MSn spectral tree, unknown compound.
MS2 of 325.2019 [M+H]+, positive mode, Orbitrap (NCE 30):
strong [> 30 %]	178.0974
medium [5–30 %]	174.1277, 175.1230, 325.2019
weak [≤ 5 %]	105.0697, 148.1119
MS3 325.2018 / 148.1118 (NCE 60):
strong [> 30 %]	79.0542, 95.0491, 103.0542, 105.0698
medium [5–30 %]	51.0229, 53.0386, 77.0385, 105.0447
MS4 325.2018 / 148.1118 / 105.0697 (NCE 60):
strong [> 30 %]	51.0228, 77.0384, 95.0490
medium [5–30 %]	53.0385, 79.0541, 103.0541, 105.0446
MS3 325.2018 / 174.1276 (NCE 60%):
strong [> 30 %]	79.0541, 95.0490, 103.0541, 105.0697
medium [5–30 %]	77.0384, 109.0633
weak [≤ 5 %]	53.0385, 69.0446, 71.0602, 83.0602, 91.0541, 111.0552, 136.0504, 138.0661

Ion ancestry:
C19H25N4O+, minus C9H11N3O gives C10H14N+, minus C2H5N gives C8H9+
C19H25N4O+, minus C7H9N3O gives C12H16N+
Question: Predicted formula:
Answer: C19H24N4O
Question: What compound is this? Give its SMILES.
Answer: O=c1c(N2CCN(CCc3ccccc3)CC2)nccn1C1CC1
Question: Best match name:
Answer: 1-cyclopropyl-3-[4-(2-phenylethyl)piperazin-1-yl]-1,2-dihydropyrazin-2-one
